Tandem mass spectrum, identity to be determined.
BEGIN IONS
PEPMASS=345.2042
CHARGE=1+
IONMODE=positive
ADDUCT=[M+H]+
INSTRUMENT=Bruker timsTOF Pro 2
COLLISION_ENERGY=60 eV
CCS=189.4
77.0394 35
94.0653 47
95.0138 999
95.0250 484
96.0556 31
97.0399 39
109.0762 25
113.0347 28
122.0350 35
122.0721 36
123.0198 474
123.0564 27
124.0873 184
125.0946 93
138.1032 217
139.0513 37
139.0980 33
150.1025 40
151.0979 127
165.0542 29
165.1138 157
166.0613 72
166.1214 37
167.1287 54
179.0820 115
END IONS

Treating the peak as [M+H]+ leaves a neutral of 345.2042 - 1.0073 = 344.1969 Da.
Of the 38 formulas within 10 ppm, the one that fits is C17H24N6O2 (+2.5 ppm, RDBE 9).
Taking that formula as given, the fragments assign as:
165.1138 C8H13N4+, loss of C9H12N2O2
138.1032 C7H12N3+, loss of C10H13N3O2
124.0873 C6H10N3+, loss of C11H15N3O2
123.0198 C5H3N2O2+, loss of C12H22N4
95.0250 C4H3N2O+, loss of C13H22N4O
Hit: 2-butyl-6-[3-(propan-2-yl)-5H,6H,7H,8H-[1,2,4]triazolo[4,3-a]pyrazine-7-carbonyl]-2,3-dihydropyridazin-3-one, C17H24N6O2, CCCCn1nc(C(=O)N2CCn3c(nnc3C(C)C)C2)ccc1=O
Similar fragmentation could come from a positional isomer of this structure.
